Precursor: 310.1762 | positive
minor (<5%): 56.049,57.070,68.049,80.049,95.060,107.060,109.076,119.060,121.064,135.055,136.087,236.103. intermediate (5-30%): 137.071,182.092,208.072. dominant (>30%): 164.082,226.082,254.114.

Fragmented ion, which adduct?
[M+H]+
Formula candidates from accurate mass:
C15H23N3O4 (+0.2 ppm), C13H25F2N3OS (+0.9 ppm), C12H24FN3O5 (-3.5 ppm), C8H20F5N7 (-3.6 ppm), C16H19N7 (-4.1 ppm); 10 CHNOPSFCl formulas within 5 ppm
State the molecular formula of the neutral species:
C15H23N3O4
Which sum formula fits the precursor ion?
C15H24N3O4+
Which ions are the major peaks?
254.114 C11H16N3O4+, 226.082 C9H12N3O4+, 208.072 C9H10N3O3+, 182.092 C8H12N3O2+, 164.082 C8H10N3O+
Translate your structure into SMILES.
n1(C)nc(C(=O)OCC)c2c1CCN(C(=O)OC(C)(C)C)C2
Instrument:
Orbitrap ID-X
CE:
stepped or merged NCE 15/20/60
